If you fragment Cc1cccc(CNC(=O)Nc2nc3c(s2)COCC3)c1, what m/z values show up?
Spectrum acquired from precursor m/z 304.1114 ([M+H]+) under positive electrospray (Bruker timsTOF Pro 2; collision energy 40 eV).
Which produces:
105.070 27
127.033 100
153.012 4
157.044 46
183.023 3
